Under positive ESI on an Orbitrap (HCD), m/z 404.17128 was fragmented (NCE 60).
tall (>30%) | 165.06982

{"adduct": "[M+H]+", "candidate_formulas": "C15H31Cl2N3O5 (-0.2 ppm), C18H25F3N3O2P (+0.9 ppm), C22H21N5O3 (-1.1 ppm), C17H21F4N5O2 (+2.1 ppm), C17H30ClF3NO2P (-3.7 ppm); 55 CHNOPSFCl formulas within 5 ppm", "formula": "C22H21N5O3", "groups": "amide; tertiary amine; benzene ring; piperazine; pyrimidine", "smiles": "Nc1c(C(=O)N2CCN(C3c4ccccc4-c4ccccc43)CC2)[nH]c(=O)[nH]c1=O"}
